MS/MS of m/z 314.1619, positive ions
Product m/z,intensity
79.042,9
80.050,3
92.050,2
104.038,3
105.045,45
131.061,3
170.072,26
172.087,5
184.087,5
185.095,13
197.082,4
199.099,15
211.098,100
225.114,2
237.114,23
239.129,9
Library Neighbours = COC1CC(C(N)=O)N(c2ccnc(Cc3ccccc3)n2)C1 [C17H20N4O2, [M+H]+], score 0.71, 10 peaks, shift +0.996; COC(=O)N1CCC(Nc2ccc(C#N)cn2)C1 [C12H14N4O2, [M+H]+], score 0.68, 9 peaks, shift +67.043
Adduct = [M+H]+
Neutral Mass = 313.1539
Candidate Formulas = C13H28FNO2S2 (+0.2 ppm), C8H21ClFN9O (+1.5 ppm), C16H19N5O2 (+2.4 ppm), C11H20ClN9 (+5.1 ppm), C10H24ClN5O4 (+9.4 ppm); 28 CHNOPSFCl formulas within 10 ppm
Formula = C16H19N5O2
Precursor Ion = C16H20N5O2+
Rdbe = 10
Groups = amide, methoxy, pyridine, pyrrolidine, pyrimidine
Smiles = COC1CC(C(N)=O)N(c2cc(C)nc(-c3ccncc3)n2)C1
Instrument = Bruker timsTOF Pro 2
Collision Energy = 60 eV
Ccs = 177.1
